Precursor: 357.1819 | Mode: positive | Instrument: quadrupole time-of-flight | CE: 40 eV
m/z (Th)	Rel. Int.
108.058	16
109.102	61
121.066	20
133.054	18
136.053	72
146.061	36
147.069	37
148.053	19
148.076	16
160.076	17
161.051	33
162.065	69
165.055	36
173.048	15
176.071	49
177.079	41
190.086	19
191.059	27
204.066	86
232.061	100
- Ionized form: [M+H]+
- Neutral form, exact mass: 356.1736
- Determine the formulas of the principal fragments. 232.061 C12H10NO4+; 204.066 C11H10NO3+; 177.079 C10H11NO2+; 176.071 C10H10NO2+; 147.069 C9H9NO+; 146.061 C9H8NO+; 136.053 C8H8O2+; 109.102 C8H13+
- Elemental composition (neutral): C20H24N2O4
- Functional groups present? amide; methoxy; benzene ring
- Which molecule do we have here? N-[(1-cyclopropylcyclobutyl)methyl]-5-(2,5-dimethoxyphenyl)-1,2-oxazole-3-carboxamide
- Please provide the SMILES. COc1ccc(OC)c(-c2cc(C(=O)NCC3(C4CC4)CCC3)no2)c1
